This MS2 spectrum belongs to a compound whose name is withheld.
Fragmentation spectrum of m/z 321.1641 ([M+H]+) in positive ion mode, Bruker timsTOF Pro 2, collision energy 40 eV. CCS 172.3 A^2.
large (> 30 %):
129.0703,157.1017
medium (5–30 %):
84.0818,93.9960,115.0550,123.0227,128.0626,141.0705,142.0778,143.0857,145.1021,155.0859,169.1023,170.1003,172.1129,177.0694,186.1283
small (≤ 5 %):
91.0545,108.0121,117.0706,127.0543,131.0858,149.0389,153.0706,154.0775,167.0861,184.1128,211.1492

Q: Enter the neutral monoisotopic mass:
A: 320.1558
Q: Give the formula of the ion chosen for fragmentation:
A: C17H25N2O2S+
Q: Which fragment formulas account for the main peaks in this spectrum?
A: 157.1017 C12H13+; 143.0857 C11H11+; 129.0703 C10H9+
Q: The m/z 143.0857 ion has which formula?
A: C11H11+
Q: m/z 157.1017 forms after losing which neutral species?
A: C5H12N2O2S
Q: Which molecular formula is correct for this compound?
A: C17H24N2O2S
Q: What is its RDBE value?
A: 7
Q: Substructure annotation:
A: sulfonamide; benzene ring; pyrrolidine
Q: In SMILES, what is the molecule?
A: C1N(S(=O)(=O)N(C)C2CCC2)CCC12CCc1ccccc12
